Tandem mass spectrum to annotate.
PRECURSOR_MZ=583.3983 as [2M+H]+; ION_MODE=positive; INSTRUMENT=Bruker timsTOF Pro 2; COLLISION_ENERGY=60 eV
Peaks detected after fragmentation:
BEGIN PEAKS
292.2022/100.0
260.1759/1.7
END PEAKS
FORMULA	C16H25N3O2
SMILES	COC(=O)C1CCc2nnc(CCC3CCCCC3)n2C1
